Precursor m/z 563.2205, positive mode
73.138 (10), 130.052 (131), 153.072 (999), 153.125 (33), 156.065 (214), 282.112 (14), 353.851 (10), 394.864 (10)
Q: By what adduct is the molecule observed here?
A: [2M+H]+
Q: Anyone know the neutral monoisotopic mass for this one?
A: 281.1063
Q: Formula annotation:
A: C14H16FNO4
Q: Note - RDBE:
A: 7
Q: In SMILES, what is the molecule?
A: COc1ccc(C(C)N2CC(C(=O)O)CC2=O)cc1F
Q: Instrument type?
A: Bruker timsTOF Pro 2
Q: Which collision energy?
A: 40 eV
Q: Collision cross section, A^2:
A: 224.1
